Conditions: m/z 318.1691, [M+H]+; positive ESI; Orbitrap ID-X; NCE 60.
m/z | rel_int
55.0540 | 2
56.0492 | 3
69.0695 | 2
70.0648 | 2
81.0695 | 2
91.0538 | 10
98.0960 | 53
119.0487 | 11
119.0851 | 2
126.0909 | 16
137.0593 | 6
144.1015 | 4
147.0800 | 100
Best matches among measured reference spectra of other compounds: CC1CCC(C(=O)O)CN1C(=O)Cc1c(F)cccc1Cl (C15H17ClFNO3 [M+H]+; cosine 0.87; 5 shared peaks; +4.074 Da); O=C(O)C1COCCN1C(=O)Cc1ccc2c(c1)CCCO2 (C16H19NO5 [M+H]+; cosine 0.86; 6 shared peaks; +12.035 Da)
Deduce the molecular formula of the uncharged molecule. C18H23NO4
Diagnostic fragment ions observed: 91.0538 = benzyl/tropylium
functional_groups: carboxylic acid, amide, benzene ring, piperidine
Any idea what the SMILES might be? CC1CC(C(=O)O)CN(C(=O)Cc2ccc3c(c2)CCCO3)C1
